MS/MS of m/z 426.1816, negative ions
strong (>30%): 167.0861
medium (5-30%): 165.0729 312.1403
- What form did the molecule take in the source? [M+HCOO]-
- Possible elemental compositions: C11H26F3N5O6 (-0.3 ppm), C25H23N3O (-1.9 ppm), C10H21F6N9 (+2.6 ppm), C17H30ClF2N3S (+4.4 ppm), C19H31Cl2F2N (+8.5 ppm); 63 CHNOPSFCl formulas within 10 ppm
- Which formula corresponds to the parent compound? C25H23N3O
- Write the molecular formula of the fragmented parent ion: C26H24N3O3-
- How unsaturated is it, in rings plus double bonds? 16
- Structure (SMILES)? O=C(NCc1ccc(Cn2cccn2)cc1)C(c1ccccc1)c1ccccc1
- Instrument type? Bruker timsTOF Pro 2
- Energy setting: stepped 20/40/60 eV
- CCS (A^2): 211.7
